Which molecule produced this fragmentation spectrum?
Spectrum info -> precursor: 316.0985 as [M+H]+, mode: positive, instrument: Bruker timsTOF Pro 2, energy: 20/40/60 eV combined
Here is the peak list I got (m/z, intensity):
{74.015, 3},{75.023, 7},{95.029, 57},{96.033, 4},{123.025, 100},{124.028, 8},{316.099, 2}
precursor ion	C17H15FNO4+
formula	C17H14FNO4
groups	ester, amide, methoxy, benzene ring, aryl fluoride
smiles	c1ccc2c(c1)OC(C(=O)OC)CN2C(=O)c1cccc(F)c1
